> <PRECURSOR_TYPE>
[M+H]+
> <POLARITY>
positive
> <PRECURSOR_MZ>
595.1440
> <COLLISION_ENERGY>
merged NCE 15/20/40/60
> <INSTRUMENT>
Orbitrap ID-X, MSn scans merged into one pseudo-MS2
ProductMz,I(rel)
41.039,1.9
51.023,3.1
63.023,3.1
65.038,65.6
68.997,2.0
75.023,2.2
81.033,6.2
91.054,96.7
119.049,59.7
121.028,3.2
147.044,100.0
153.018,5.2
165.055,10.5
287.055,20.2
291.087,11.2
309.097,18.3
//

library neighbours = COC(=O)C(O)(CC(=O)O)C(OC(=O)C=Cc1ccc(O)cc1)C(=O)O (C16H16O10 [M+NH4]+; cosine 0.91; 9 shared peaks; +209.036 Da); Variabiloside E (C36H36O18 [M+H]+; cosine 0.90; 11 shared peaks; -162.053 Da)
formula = C30H26O13
precursor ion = C30H27O13+
class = Flavonoid glycosides
np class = Shikimates and Phenylpropanoids; Flavonoids
name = Tiliroside
smiles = O=C(C=Cc1ccc(O)cc1)OCC1OC(Oc2c(-c3ccc(O)cc3)oc3cc(O)cc(O)c3c2=O)C(O)C(O)C1O
reported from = Quercus ilex, Phlomoides spectabilis, Pteridium aquilinum and 43 more
